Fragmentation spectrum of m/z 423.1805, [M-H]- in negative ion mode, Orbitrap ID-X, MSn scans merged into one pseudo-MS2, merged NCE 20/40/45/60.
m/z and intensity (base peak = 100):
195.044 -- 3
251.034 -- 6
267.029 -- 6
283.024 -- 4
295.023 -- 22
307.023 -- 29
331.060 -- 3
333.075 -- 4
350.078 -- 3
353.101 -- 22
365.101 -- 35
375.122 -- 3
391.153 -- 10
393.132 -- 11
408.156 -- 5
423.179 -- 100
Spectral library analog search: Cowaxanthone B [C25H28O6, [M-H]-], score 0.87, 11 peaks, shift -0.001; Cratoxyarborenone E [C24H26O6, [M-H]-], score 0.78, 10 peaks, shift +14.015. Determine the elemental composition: C25H28O6. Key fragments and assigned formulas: 393.132 C23H21O6-; 391.153 C24H23O5-; 353.101 C20H17O6-. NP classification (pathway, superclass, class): Shikimates and Phenylpropanoids / Xanthones / Plant xanthones. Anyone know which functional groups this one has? phenol, methoxy, benzene ring, prenyl. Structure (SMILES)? COc1cc2oc3cc(O)c(OC)c(CC=C(C)C)c3c(=O)c2c(O)c1CC=C(C)C. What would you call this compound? beta-Mangostin. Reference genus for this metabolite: Garcinia.
